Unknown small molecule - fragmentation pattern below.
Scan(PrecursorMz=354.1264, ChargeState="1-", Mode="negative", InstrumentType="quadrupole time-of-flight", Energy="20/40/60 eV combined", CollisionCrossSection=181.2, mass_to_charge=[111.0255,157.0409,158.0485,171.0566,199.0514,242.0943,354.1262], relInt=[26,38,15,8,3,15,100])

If [M-H]- is correct, the neutral compound is 354.1264 + 1.0073 = 355.1337 Da.
formula_candidates=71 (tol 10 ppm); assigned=C19H18FN3O3; error=+1.3 ppm; rdbe=12
Reading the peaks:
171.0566 C10H7N2O-, loss of C9H10FNO2
158.0485 C9H6N2O-, loss of C10H11FNO2
157.0409 C9H5N2O-, loss of C10H12FNO2
111.0255 C6H4FO-, loss of C13H13N3O2
Rough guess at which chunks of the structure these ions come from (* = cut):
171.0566 *Cn1cc2c(c(C#N)c1=O)CCC2
158.0485 *n1cc2c(c(C#N)c1=O)CCC2
157.0409 *n1cc2c(c(C#N)c1=O)CCC2
111.0255 *Oc1ccc(F)cc1
The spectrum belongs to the C19H18FN3O3 compound c1(OCCNC(=O)Cn2cc3c(c(C#N)c2=O)CCC3)ccc(F)cc1.
